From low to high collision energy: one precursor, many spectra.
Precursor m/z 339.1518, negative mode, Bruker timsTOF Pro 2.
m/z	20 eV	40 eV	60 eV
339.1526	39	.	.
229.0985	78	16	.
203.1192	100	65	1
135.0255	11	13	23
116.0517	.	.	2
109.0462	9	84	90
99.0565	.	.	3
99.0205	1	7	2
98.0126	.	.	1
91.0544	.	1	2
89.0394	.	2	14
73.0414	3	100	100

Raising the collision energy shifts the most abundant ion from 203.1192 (C12H15N2O-) to 73.0414 (C2H5N2O-).
Question: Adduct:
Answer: [M-H]-
Question: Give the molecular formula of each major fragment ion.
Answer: 229.0985 C13H13N2O2-; 203.1192 C12H15N2O-; 135.0255 C8H4FO-; 109.0462 C7H6F-; 89.0394 C7H5-; 73.0414 C2H5N2O-
Question: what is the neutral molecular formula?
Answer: C20H21FN2O2
Question: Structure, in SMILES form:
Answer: O=C(Cc1cccc(F)c1)NCC(=O)NC1CCCc2ccccc21
